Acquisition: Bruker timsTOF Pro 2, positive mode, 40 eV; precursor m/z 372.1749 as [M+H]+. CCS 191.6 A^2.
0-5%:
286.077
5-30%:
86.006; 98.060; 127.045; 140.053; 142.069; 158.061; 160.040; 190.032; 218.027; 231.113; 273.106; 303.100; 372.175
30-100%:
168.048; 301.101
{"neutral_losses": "C4H9N (pyrrolidine) to 301.101", "formula": "C20H25N3O2S", "groups": "amide; benzene ring; pyrrolidine; thiazole", "smiles": "Cc1c(NC(=O)c2cnc(C(C)(C)C)s2)cccc1C(=O)N1CCCC1", "name": "2-tert-butyl-N-[2-methyl-3-(pyrrolidine-1-carbonyl)phenyl]-1,3-thiazole-5-carboxamide"}
